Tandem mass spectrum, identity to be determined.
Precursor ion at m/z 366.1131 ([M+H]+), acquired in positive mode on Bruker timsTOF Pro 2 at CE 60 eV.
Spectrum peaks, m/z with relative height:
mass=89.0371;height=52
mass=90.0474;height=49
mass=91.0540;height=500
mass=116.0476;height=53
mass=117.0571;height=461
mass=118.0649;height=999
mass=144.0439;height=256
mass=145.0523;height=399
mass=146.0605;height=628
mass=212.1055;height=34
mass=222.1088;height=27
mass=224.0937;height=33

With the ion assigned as [M+H]+, the free molecule has mass 366.1131 - 1.0073 = 365.1058.
Accurate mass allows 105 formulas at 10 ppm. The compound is C16H19N3O5S (+3.5 ppm, 9 rings plus double bonds).
Here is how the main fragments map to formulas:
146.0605 C9H8NO+, loss of C7H12N2O4S
145.0523 C9H7NO+, loss of C7H13N2O4S
118.0649 C8H8N+, loss of C8H12N2O5S
117.0571 C8H7N+, loss of C8H13N2O5S
91.0540 C7H7+, loss of C9H13N3O5S; benzyl/tropylium
Substructure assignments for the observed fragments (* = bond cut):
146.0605 *C(=O)c1cccc2c1N(*)CC2
145.0523 *C(=O)c1cccc2c1N(*)CC2
118.0649 *c1cccc2c1N(*)CC2
117.0571 *c1cccc2c1N(*)CC2
Compound: COCn1nc(C)c(S(=O)(=O)N2CCc3cccc(C(=O)O)c32)c1C; Formula: C16H19N3O5S
